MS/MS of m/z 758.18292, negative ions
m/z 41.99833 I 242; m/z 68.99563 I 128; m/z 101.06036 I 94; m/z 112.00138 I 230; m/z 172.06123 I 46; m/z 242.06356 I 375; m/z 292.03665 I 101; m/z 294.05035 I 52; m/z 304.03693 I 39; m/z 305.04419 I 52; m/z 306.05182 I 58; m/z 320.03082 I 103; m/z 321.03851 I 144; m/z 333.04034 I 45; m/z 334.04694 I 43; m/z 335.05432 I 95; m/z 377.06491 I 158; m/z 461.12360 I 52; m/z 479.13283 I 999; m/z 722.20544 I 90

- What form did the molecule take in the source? [M+Cl]-
- Which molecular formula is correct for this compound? C34H36F3NO13
- Composition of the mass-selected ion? C34H36ClF3NO13-
- Annotate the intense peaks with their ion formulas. 112.00138 C2HF3NO-; 68.99563 CF3-; 41.99833 CNO-
- What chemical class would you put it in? Phenylpropanoids and polyketides > Anthracyclines
- Groups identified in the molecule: ester; amide; ketone; phenol; alcohol; methoxy; benzene ring
- Structure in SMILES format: CCCCC(=O)OCC(=O)C1(O)Cc2c(O)c3c(c(O)c2C(OC2CC(NC(=O)C(F)(F)F)C(O)C(C)O2)C1)C(=O)c1c(OC)cccc1C3=O
- Compound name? Valrubicin
- Instrument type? Orbitrap ID-X, MSn scans merged into one pseudo-MS2
- CE: NCE 15/20/40/60 merged
